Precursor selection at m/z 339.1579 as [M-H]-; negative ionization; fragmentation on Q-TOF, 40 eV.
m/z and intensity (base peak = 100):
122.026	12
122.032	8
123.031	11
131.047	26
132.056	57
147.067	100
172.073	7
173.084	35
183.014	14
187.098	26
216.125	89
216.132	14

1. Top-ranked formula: C17H20N6O2
2. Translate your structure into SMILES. Cc1cn2nc(NC3CCN(C(=O)c4nc(C)oc4C)C3)ccc2n1
